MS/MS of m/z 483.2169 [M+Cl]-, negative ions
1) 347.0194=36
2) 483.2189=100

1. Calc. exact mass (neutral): 448.2474
2. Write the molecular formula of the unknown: C26H32N4O3
3. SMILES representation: Cc1cccc(N2CCN(C(=O)C3CC(=O)N(c4cccc(NC(=O)C(C)C)c4)C3)CC2)c1
4. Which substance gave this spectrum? 2-METHYL-N-(3-{4-[4-(3-METHYLPHENYL)PIPERAZINE-1-CARBONYL]-2-OXOPYRROLIDIN-1-YL}PHENYL)PROPANAMIDE
5. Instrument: Orbitrap ID-X
6. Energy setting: NCE 15%
